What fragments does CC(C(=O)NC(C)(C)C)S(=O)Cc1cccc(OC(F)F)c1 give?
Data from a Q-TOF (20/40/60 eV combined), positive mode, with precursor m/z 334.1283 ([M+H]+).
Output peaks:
77.0393	2
83.0294	5
107.0498	15
109.0454	23
129.1154	6	C7H15NO+
139.0219	3
157.0469	100	C8H7F2O+
189.0188	8	C8H7F2OS+
210.0593	2
258.0606	3	C11H13FNO3S+
278.0663	33	C11H14F2NO3S+
334.1301	5	C15H22F2NO3S+
Ion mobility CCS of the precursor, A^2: 168.4
